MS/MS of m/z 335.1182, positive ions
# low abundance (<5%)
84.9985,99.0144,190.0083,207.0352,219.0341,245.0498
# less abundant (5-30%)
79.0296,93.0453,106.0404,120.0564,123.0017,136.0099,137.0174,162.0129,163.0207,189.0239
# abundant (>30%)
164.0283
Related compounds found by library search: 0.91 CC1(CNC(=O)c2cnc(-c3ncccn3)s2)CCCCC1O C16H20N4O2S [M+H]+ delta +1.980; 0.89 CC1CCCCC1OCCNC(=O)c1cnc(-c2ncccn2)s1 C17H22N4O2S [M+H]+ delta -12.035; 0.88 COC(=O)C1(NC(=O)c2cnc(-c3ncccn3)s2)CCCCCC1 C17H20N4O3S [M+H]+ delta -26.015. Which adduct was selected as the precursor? [M+H]+. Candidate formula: C15H18N4O3S. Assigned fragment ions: 189.0239 C8H5N4S+, 164.0283 C7H6N3S+, 162.0129 C7H4N3S+, 79.0296 C4H3N2+. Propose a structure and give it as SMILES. COC(=O)C(NC(=O)c1cnc(-c2ncccn2)s1)C(C)(C)C. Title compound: methyl (2S)-3,3-dimethyl-2-{[2-(pyrimidin-2-yl)-1,3-thiazol-5-yl]formamido}butanoate. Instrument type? Bruker timsTOF Pro 2. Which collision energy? 60 eV. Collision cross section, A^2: 182.3.
